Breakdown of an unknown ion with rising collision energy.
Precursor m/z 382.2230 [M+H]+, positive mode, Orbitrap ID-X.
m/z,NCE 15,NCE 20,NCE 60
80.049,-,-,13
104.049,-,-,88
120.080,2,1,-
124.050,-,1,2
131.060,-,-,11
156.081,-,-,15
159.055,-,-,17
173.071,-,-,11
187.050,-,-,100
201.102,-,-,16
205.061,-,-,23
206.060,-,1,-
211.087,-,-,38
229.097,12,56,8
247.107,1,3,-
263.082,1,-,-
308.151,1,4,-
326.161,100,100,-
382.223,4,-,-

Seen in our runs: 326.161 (C17H20N5O2+) tops the low-energy scan, 187.050 (C10H7N2O2+) tops the high-energy scan.
Formula: C21H27N5O2
Smiles: n1(C(C)(C)C)nc(C)cc1NC(=O)c1nn(-c2ccccc2)cc1OCCC
